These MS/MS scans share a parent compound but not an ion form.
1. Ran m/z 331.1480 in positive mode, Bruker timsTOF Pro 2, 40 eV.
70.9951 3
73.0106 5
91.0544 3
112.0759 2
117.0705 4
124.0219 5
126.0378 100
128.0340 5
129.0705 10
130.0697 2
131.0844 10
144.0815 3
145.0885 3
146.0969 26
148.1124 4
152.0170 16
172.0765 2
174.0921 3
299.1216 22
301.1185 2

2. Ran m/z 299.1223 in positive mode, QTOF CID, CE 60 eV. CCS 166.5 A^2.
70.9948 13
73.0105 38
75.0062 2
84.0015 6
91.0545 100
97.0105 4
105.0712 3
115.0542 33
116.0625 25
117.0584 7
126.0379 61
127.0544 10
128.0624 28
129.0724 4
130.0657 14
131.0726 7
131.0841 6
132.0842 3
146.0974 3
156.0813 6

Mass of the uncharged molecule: 330.1407 from 331.1480 as [M+H]+; 330.1412 from 299.1223 as [M+H-CH3OH]+.
formula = C18H22N2O2S
fragments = from the [M+H]+ precursor, 299.1216 C17H19N2OS+; 152.0170 C7H6NOS+; 146.0969 C10H12N+; 129.0705 C10H9+; 126.0378 C6H8NS+
smiles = COC(C)c1nc(C)c(C(=O)N2CCc3ccccc3CC2)s1
